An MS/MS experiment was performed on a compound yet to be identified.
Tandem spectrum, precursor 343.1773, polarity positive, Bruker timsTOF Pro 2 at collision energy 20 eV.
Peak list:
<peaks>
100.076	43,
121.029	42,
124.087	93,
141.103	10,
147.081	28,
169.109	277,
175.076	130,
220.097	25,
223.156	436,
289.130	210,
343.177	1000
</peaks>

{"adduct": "[M+H]+", "formula": "C18H22N4O3", "groups": "amide, alcohol, benzene ring, pyrrolidine", "smiles": "O=C(c1ccccc1OCC1CC1)N1CCC(O)(Cn2ccnn2)C1", "name": "1-[2-(cyclopropylmethoxy)benzoyl]-3-[(1H-1,2,3-triazol-1-yl)methyl]pyrrolidin-3-ol"}
